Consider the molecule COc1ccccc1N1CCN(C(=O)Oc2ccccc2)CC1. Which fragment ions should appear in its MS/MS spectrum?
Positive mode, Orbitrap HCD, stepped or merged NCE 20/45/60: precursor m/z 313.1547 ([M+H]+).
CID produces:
5-30%: 120.044 [C7H6NO+]; 121.052 [C7H7NO+]; 134.060 [C8H8NO+]; 150.091 [C9H12NO+]; 190.110 [C11H14N2O+]; 191.118 [C11H15N2O+]
30-100%: 219.113 [C12H15N2O2+]; 313.155 [C18H21N2O3+]
